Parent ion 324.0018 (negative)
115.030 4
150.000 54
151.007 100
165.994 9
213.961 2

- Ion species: [M-H]-
- What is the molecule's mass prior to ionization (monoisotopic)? 325.0088
- Candidate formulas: C13H9ClFN3O2S (+0.8 ppm), C11H13Cl2NO6 (-9.0 ppm), C16H5F2N3OS (-9.4 ppm), C10H13ClFN3O2S2 (-9.5 ppm); 86 CHNOPSFCl formulas within 10 ppm
- What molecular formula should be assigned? C13H9ClFN3O2S
- Annotated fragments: 151.007 C7H4ClN2-; 115.030 C7H3N2-
- What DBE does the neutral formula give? 10
- 2D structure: O=S(=O)(Nc1cccc(F)c1)c1c[nH]c2ncc(Cl)cc12
- What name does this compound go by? 5-chloro-N-(3-fluorophenyl)-1H-pyrrolo[2,3-b]pyridine-3-sulfonamide
- Which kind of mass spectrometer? Bruker timsTOF Pro 2
- CE: 40 eV
- Collision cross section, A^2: 162.8
